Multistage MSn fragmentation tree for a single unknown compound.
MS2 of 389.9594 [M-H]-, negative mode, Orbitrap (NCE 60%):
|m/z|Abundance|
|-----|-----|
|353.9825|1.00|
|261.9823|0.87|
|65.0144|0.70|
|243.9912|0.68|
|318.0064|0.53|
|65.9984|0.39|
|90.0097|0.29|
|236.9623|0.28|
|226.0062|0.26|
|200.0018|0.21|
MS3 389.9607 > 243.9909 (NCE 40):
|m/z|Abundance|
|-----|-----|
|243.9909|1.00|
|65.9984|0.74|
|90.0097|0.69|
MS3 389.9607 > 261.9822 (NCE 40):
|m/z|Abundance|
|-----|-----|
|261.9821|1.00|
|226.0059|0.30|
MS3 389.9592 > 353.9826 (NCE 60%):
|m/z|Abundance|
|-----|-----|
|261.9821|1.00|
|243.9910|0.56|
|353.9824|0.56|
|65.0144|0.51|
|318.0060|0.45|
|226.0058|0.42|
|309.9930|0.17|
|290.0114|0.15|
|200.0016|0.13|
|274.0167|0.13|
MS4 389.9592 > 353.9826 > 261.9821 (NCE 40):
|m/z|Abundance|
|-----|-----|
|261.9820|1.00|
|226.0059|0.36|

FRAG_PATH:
C17H7Cl3N3O2- -(C6H4Cl2)-> C11H3ClN3O2-
C17H7Cl3N3O2- -(ClH)-> C17H6Cl2N3O2-
FORMULA	C17H8Cl3N3O2
NAME	Ciliobrevin D
SMILES	N#CC(=C(O)c1ccc(Cl)cc1Cl)c1nc2cc(Cl)ccc2c(=O)[nH]1
